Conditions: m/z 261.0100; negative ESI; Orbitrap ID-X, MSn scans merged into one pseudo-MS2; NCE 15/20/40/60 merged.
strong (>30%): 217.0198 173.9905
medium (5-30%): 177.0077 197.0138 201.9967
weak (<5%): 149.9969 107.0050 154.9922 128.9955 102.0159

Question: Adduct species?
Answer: [M-H]-
Question: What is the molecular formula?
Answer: C7H4F6N2O2
Question: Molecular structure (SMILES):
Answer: Cn1nc(C(F)(F)F)c(C(=O)O)c1C(F)(F)F
